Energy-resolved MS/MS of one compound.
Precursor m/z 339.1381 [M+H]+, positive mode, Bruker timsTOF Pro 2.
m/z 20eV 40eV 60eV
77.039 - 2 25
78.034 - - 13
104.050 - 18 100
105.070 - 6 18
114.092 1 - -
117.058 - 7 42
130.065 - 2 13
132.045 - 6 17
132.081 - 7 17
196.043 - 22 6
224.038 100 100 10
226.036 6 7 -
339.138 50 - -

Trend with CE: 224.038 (C10H10NO3S+) dominant early, 104.050 (C7H6N+) dominant late.
FRAGMENTS: 224.038 C10H10NO3S+; 196.043 C9H10NO2S+; 132.081 C9H10N+; 132.045 C8H6NO+; 130.065 C9H8N+; 117.058 C8H7N+; 104.050 C7H6N+; 78.034 C5H4N+
FORMULA: C16H22N2O4S
SMILES: CC1CN(C(=O)c2cccc(N3CCCS3(=O)=O)c2)C(C)CO1
NAME: 2-[3-(2,5-dimethylmorpholine-4-carbonyl)phenyl]-1lambda6,2-thiazolidine-1,1-dione
